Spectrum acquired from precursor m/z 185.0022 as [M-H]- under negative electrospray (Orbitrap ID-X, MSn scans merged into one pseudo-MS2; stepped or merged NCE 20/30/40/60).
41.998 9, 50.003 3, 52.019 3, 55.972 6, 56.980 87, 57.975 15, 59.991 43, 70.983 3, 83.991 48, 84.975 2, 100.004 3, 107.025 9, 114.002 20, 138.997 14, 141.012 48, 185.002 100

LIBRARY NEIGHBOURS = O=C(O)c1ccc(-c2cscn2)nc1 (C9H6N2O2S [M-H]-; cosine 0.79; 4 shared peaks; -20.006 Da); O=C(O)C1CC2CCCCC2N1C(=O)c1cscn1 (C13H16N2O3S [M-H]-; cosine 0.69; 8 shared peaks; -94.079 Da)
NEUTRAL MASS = 186.0099
CANDIDATE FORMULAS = C5H8ClFO4 (-0.2 ppm), C4H8FO5P (+0.7 ppm), C9H2F4 (+1.1 ppm), C6H6N2O3S (-2.3 ppm); 5 CHNOPSFCl formulas within 5 ppm
FORMULA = C6H6N2O3S
NEUTRAL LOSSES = CO2 (carbon dioxide) to 141.012
SMILES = O=C(O)CNC(=O)c1cscn1
